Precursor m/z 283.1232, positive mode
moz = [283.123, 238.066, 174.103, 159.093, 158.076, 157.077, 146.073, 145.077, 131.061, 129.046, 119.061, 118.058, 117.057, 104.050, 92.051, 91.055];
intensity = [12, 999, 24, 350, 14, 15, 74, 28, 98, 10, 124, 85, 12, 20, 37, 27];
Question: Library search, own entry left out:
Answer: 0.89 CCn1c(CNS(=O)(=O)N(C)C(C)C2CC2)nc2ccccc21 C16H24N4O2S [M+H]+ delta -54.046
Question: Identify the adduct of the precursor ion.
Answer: [M+H]+
Question: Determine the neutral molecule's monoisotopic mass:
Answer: 282.1150
Question: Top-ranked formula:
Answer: C12H18N4O2S
Question: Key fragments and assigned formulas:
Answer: 238.066 C10H12N3O2S+, 159.093 C10H11N2+, 119.061 C7H7N2+
Question: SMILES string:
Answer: CCn1c(CNS(=O)(=O)N(C)C)nc2ccccc21
Question: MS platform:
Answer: Bruker timsTOF Pro 2
Question: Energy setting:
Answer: 20/40/60 eV combined
Question: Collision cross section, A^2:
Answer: 161.8
